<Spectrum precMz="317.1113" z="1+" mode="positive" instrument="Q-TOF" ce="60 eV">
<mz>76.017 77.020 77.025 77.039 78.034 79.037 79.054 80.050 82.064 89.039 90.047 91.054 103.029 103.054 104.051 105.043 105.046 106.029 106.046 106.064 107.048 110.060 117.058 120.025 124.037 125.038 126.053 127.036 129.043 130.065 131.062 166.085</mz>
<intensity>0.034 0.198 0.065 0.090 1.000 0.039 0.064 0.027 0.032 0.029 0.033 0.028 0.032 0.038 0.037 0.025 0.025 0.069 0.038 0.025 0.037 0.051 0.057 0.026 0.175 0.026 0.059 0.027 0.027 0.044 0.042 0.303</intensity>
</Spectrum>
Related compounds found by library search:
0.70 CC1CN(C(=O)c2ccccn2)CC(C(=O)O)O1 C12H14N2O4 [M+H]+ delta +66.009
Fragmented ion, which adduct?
[M+H]+
Neutral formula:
C14H15F3N2O3
Suggested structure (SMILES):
O=C(O)c1ccc(C(=O)N(CCC(F)(F)F)CC2CC2)cn1
